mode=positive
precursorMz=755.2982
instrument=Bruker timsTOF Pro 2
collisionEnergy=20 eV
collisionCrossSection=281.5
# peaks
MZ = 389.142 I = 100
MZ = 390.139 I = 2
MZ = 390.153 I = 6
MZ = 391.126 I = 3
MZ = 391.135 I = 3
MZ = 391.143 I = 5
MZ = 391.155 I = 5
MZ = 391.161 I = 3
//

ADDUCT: [2M+Na]+
FORMULA: C17H26N4OS2
